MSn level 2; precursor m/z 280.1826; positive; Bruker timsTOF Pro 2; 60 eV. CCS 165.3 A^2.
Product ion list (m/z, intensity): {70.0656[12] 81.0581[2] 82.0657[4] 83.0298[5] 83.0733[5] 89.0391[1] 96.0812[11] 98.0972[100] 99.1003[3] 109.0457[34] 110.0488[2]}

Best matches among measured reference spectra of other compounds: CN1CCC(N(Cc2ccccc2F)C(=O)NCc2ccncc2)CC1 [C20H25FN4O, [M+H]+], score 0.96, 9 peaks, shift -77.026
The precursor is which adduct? [M+H]+
Neutral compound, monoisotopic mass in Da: 279.1747
Possible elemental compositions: C12H23F2N3O2 (-1.8 ppm), C15H22FN3O (+2.3 ppm), C18H21N3 (+6.4 ppm); 10 CHNOPSFCl formulas within 10 ppm
Formula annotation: C15H22FN3O
Product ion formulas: 109.0457 C7H6F+; 98.0972 C6H12N+; 96.0812 C6H10N+; 83.0733 C5H9N+; 82.0657 C5H8N+; 70.0656 C4H8N+
SMILES: CN1CCC(N(C)C(=O)NCc2ccccc2F)CC1
What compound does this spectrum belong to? 1-[(2-fluorophenyl)methyl]-3-methyl-3-(1-methylpiperidin-4-yl)urea
